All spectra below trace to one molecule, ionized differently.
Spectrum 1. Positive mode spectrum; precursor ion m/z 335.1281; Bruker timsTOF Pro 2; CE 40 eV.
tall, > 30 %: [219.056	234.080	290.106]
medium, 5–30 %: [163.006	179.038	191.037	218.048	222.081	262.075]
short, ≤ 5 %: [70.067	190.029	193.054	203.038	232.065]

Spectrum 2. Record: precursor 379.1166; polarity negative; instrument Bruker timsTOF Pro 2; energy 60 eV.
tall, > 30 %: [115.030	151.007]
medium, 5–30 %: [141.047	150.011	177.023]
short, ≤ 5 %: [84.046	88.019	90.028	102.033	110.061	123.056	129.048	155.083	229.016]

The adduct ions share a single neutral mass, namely 334.1208 from 335.1281 as [M+H]+, 334.1184 from 379.1166 as [M+HCOO]-.
formula	C16H19ClN4O2
fragments	from the [M+H]+ precursor, 290.106 C15H17ClN3O+; 262.075 C13H13ClN3O+; 234.080 C12H13ClN3+; 218.048 C11H9ClN3+; 191.037 C10H8ClN2+
smiles	N#Cc1ccc(N2CCN(C3(C(N)=O)CCOC3)CC2)cc1Cl
name	3-[4-(3-chloro-4-cyanophenyl)piperazin-1-yl]oxolane-3-carboxamide
